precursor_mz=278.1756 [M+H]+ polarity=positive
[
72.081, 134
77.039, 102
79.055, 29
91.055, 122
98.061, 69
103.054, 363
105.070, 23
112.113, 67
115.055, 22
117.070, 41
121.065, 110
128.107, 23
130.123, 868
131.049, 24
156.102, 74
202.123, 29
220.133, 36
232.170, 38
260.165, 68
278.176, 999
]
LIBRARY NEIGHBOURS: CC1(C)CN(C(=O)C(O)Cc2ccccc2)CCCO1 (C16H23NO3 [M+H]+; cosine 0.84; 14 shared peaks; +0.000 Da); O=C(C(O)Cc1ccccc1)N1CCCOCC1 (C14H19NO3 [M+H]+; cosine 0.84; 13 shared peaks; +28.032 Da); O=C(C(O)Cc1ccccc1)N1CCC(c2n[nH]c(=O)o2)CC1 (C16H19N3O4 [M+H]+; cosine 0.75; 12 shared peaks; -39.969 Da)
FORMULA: C16H23NO3
FRAGMENTS: 130.123 C7H16NO+; 121.065 C8H9O+; 103.054 C8H7+; 91.055 C7H7+; 72.081 C4H10N+
DIAGNOSTIC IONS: 91.055 = benzyl/tropylium; 77.039 = phenyl
RDBE: 6
SMILES: N1(C(=O)C(O)Cc2ccccc2)CC(C)(C)OCC1C
INSTRUMENT: Bruker timsTOF Pro 2
COLLISION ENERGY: stepped 20/40/60 eV
CCS: 165.7
